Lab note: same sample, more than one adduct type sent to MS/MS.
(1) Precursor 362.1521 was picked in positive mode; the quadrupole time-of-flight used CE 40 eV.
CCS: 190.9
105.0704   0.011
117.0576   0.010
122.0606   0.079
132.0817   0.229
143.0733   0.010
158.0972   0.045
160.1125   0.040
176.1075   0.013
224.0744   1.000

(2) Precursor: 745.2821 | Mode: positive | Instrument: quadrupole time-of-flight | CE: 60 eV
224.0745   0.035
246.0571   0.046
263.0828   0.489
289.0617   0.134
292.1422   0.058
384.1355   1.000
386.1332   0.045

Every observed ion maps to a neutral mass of 361.1448 from 362.1521 as [M+H]+; 361.1464 from 745.2821 as [2M+Na]+.
Formula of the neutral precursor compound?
C18H23N3O3S
Peak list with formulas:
from the [M+H]+ precursor, 224.0744 C11H14NO2S+; 160.1125 C11H14N+; 158.0972 C11H12N+; 132.0817 C9H10N+; 122.0606 C7H8NO+
SMILES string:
Cc1cc(C)c(C(=O)NC(C)c2ccc(N3CCCS3(=O)=O)cc2)[nH]1
Title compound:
N-{1-[4-(1,1-dioxo-1lambda6,2-thiazolidin-2-yl)phenyl]ethyl}-3,5-dimethyl-1H-pyrrole-2-carboxamide
